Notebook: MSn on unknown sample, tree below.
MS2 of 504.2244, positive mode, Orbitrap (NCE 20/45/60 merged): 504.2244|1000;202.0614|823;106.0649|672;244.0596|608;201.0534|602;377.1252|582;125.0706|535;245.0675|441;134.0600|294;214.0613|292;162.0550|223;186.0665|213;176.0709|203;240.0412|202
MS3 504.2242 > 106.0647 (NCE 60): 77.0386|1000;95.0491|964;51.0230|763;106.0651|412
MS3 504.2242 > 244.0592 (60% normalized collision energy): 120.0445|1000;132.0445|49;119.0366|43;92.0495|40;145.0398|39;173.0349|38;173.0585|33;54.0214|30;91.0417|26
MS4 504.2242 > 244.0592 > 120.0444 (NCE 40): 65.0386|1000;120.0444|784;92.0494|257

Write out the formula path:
C27H30N5O5+ -(C20H22N4O5)-> C7H8N+
Adduct	[M+H]+
Formula	C27H29N5O5
Smiles	CCCn1c(=O)c2[nH]c(-c3ccc(OCC(=O)Nc4ccc(C(C)=O)cc4)cc3)nc2n(CCC)c1=O
